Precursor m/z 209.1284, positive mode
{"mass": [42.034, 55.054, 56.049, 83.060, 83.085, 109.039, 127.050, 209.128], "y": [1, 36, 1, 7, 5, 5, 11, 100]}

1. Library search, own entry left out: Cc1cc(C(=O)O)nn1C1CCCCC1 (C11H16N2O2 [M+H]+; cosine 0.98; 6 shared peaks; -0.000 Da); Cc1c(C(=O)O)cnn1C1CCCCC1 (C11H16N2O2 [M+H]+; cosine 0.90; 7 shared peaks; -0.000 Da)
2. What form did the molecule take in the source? [M+H]+
3. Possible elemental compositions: C11H16N2O2 (-0.3 ppm), C6H17ClN6 (+3.9 ppm)
4. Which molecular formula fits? C11H16N2O2
5. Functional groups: carboxylic acid; pyrazole
6. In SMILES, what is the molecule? Cn1cc(C(=O)O)c(C2CCCCC2)n1
7. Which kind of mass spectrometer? Orbitrap ID-X
8. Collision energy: stepped or merged NCE 20/45/60
